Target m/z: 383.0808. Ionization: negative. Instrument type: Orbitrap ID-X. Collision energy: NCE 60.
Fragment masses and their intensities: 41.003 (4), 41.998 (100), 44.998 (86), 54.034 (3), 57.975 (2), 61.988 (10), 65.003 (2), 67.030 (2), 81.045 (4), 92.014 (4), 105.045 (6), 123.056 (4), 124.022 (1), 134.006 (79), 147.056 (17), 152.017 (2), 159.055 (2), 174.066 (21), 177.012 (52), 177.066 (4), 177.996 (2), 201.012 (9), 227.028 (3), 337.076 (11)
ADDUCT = [M+HCOO]-
NEUTRAL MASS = 338.0837
PRECURSOR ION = C18H15N4O4S-
FORMULA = C17H14N4O2S
RDBE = 13
SMILES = Cn1nccc1-c1ccc(CNC(=O)c2ccc3ncsc3c2)o1
